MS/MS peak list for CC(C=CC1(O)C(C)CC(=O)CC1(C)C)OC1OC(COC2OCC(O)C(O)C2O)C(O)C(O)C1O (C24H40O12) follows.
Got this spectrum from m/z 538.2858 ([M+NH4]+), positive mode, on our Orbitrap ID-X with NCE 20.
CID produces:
107.0854=29 <C8H11+>
115.0390=89 <C5H7O3+>
133.0495=89 <C5H9O4+>
153.0908=27 <C9H13O2+>
191.1431=999 <C13H19O+>
209.1538=410 <C13H21O2+>
295.1030=27 <C11H19O9+>
323.1862=27 <C18H27O5+>
